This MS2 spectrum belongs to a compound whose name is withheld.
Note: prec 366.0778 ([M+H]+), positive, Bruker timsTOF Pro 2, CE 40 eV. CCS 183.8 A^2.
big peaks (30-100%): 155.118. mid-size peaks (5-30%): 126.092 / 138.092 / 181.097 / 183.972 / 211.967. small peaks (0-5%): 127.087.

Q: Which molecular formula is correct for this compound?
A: C17H17Cl2N3O2
Q: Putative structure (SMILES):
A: O=C(c1[nH]c2ccc(Cl)cc2c1Cl)N1CCC(N2CCCC2=O)C1
Q: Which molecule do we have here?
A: 1'-(3,5-dichloro-1H-indole-2-carbonyl)-[1,3'-bipyrrolidin]-2-one
